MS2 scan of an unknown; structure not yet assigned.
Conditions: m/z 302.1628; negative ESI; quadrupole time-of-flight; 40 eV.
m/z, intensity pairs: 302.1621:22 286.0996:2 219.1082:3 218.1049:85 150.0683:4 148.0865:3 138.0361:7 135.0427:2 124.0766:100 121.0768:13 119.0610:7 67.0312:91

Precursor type [M-H]-; M(neutral) = 302.1628 + 1.0073 = 303.1701 Da.
Within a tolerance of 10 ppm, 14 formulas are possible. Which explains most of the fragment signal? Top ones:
C15H21N5O2 +1.8 ppm, 98%
C13H26N3O3P -3.6 ppm, 96%
C10H22ClN9 +4.6 ppm, 95%
C13H20F3N5 +9.9 ppm, 95%
Fragment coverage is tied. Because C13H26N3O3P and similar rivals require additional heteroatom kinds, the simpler C15H21N5O2 is chosen (+1.8 ppm; RDBE 8).
Major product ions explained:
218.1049 C10H12N5O-, loss of C5H8O
150.0683 C7H8N3O-, loss of C8H12N2O
121.0768 C7H9N2-, loss of C8H11N3O2
119.0610 C7H7N2-, loss of C8H13N3O2
67.0312 C3H3N2-, loss of C12H17N3O2
Each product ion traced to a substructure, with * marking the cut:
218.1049 *n1nccc1C(=O)Nc1cc(CC)nn1C
150.0683 *C(=O)Nc1cc(CC)nn1C
67.0312 *c1ccnn1*
Answer: C15H21N5O2, CCc1cc(NC(=O)c2ccnn2C2CCOCC2)n(C)n1
